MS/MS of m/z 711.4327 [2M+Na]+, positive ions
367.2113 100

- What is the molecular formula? C19H28N4O2
- Instrument: Bruker timsTOF Pro 2
- CE: stepped 20/40/60 eV
- CCS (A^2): 278.7
